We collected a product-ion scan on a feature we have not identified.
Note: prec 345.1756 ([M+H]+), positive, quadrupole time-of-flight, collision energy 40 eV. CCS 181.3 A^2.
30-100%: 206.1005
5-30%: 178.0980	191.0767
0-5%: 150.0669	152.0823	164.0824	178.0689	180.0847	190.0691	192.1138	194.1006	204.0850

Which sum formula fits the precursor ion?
C18H25N4OS+
Base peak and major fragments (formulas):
206.1005 C12H16NS+, 191.0767 C11H13NS+, 180.0847 C10H14NS+, 178.0980 C9H12N3O+, 178.0689 C10H12NS+
What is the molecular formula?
C18H24N4OS
Q: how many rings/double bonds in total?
9
Tentative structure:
CCOc1nccnc1N1CCCC(c2nc3c(s2)CCCC3)C1
